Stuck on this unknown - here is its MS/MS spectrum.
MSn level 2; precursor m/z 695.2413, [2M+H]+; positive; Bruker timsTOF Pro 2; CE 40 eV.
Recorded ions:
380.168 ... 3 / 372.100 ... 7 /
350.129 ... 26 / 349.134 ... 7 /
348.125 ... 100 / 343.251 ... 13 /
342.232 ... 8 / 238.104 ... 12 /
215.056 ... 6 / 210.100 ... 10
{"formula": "C14H17N7O2S", "smiles": "Cc1nc(Cn2nnc(NC(=O)NCCc3cccs3)c2C)no1", "name": "3-{5-methyl-1-[(5-methyl-1,2,4-oxadiazol-3-yl)methyl]-1H-1,2,3-triazol-4-yl}-1-[2-(thiophen-2-yl)ethyl]urea"}
